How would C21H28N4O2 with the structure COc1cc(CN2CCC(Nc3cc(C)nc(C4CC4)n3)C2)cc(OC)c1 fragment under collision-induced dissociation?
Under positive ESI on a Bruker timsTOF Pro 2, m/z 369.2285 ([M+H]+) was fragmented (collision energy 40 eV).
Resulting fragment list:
strong (>30%): 151.076
medium (5-30%): 135.092 150.103 176.119 190.131 369.230
weak (<5%): 91.055 121.066 138.068 216.138 217.145 218.118 220.134
CCS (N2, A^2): 197.6
